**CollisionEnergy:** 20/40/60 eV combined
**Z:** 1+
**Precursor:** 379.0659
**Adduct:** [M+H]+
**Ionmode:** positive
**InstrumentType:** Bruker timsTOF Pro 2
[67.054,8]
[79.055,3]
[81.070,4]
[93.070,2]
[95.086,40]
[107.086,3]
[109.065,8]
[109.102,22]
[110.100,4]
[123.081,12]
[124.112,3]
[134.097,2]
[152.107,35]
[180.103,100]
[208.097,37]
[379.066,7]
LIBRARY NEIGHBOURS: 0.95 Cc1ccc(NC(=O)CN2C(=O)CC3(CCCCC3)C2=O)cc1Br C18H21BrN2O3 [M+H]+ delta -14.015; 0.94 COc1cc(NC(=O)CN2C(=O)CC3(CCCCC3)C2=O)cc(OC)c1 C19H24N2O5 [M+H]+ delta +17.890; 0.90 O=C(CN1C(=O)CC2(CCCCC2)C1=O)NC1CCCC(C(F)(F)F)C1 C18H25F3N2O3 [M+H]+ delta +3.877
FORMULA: C17H19BrN2O3
FRAGMENTS: 208.097 C11H14NO3+; 180.103 C10H14NO2+; 95.086 C7H11+
SMILES: O=C(CN1C(=O)CC2(CCCCC2)C1=O)Nc1cccc(Br)c1
